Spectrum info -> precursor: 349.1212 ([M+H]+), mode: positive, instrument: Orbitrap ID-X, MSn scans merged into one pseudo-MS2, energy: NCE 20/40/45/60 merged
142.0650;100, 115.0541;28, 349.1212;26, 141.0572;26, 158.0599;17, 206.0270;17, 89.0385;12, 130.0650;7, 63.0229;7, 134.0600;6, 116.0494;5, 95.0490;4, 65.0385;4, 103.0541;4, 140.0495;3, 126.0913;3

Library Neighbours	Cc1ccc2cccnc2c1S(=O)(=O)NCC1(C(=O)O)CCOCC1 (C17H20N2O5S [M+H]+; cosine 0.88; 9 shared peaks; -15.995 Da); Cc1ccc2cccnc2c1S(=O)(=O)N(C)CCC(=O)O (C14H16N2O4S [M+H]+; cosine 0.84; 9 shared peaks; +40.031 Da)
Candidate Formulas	C20H16F4O (+0.6 ppm), C17H20N2O4S (-1.3 ppm), C19H21ClO4 (+3.1 ppm), C8H19F3N8S2 (+3.7 ppm), C16H23F2O2PS (+4.3 ppm); 49 CHNOPSFCl formulas within 5 ppm
Formula	C17H20N2O4S
Precursor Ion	C17H21N2O4S+
Smiles	CCC1C(C(=O)O)CCN1S(=O)(=O)c1c(C)ccc2cccnc12
